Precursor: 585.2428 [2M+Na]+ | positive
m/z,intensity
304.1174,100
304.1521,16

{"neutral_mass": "281.1277", "formula": "C15H15N5O", "precursor_ion": "C30H30N10NaO2+", "instrument": "Bruker timsTOF Pro 2", "collision_energy": "20 eV", "ccs": "289.1"}
